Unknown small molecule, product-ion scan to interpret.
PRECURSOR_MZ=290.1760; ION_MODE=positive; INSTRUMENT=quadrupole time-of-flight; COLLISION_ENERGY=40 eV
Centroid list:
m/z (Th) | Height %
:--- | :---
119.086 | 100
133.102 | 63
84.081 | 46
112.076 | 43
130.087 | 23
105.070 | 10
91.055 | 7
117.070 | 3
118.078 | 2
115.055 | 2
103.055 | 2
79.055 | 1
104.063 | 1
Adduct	[M+H]+
Formula	C17H23NO3
Smiles	Cc1cc(C)cc(CCC(=O)N2CCCC(C(=O)O)C2)c1
Name	1-[3-(3,5-dimethylphenyl)propanoyl]piperidine-3-carboxylic acid
